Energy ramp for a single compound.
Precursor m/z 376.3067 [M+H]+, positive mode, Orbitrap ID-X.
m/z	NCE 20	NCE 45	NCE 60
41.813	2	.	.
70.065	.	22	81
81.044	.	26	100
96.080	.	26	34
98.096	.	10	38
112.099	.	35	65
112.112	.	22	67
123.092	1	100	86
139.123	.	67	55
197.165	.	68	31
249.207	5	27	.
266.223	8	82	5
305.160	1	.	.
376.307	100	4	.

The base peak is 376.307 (C21H38N5O+) when the collision energy is low and 81.044 (C4H5N2+) when it is high.
Fragmentation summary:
266.223 C15H28N3O+; 249.207 C14H25N4+; 197.165 C11H21N2O+; 139.123 C8H15N2+; 123.092 C7H11N2+; 112.112 C7H14N+; 112.099 C6H12N2+; 98.096 C6H12N+
Which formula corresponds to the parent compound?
C21H37N5O
Enter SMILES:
CC(C(=O)N1CCCCCC1)N1CCCN(Cc2nccn2C(C)C)CC1
